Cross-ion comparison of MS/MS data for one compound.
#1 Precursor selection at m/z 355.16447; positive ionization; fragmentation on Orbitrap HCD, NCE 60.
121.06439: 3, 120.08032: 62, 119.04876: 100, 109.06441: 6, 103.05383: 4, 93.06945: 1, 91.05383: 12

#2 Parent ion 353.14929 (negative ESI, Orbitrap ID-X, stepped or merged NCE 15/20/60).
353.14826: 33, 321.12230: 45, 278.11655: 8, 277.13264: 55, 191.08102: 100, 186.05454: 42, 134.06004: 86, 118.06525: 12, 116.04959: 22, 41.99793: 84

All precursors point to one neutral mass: 354.1572 from 355.16447 as [M+H]+; 354.1566 from 353.14929 as [M-H]-.
1. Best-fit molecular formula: C20H22N2O4
2. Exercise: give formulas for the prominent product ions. from the [M+H]+ precursor, 121.06439 C8H9O+; 120.08032 C8H10N+; 119.04876 C8H7O+; 103.05383 C8H7+; 91.05383 C7H7+
3. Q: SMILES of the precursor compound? COC(=O)C(Cc1ccccc1)NC(=O)CNC(=O)c1ccc(C)cc1
